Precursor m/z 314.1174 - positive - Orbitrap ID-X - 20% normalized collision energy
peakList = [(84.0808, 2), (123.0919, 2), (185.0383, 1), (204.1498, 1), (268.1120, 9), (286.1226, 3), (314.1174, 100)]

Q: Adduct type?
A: [M+H]+
Q: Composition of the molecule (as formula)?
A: C13H19N3O4S
Q: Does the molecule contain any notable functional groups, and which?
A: carboxylic acid; sulfonamide; pyrrolidine; pyrazole
Q: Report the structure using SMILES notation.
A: Cn1nc(C2CC2)cc1S(=O)(=O)N1CCCC1(C)C(=O)O
